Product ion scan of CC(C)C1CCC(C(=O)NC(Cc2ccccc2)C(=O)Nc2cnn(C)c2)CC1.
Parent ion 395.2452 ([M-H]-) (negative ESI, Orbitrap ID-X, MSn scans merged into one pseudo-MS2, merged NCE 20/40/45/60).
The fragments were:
41.998:426 117.034:285 130.042:132 145.065:999 168.139:556 226.097:390 395.242:51
